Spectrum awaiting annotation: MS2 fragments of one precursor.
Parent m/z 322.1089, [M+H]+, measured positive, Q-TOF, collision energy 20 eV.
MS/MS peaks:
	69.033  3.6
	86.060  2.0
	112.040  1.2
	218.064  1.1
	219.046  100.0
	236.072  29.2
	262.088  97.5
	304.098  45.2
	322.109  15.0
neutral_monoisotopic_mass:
321.1013
What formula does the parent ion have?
C16H17FNO5+
Main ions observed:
304.098 C16H15FNO4+; 262.088 C14H13FNO3+; 236.072 C12H11FNO3+; 219.046 C12H8FO3+; 69.033 C4H5O+
What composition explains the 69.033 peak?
C4H5O+
Which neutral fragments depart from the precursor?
H2O (water) to 304.098, C2H4O2 (acetic acid) to 262.088
Based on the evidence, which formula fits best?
C16H16FNO5
IHD?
9
Anyone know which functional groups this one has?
carboxylic acid, amide, benzene ring, furan, aryl fluoride
Canonical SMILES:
CC(CC(=O)O)NC(=O)c1ccc(COc2ccc(F)cc2)o1
